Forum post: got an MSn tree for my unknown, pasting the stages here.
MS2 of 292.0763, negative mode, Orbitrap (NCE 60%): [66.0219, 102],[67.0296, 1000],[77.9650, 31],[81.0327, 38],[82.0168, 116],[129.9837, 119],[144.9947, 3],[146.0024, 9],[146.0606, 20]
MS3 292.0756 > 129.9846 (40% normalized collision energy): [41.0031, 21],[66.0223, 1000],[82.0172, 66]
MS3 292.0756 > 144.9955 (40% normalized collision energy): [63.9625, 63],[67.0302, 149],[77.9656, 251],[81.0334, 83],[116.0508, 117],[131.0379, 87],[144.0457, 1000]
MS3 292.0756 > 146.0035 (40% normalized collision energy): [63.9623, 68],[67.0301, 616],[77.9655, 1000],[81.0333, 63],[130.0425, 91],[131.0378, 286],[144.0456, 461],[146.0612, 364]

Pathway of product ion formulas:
C13H14N3O3S- -(C10H12NO)-> C3H2N2O2S-
C13H14N3O3S- -(C10H10O)-> C3H4N3O2S-
Adduct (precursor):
[M-H]-
Which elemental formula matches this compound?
C13H15N3O3S
Assigned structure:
COc1cccc2c1CCC2NS(=O)(=O)c1cn[nH]c1
